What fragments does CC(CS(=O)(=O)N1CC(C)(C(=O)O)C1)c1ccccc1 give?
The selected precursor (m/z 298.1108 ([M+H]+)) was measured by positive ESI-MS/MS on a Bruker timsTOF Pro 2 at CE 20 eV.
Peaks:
91.055[1.00] C7H7+
116.071[0.09] C5H10NO2+
119.086[0.74] C9H11+
234.149[0.13]
Ion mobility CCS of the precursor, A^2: 158.2
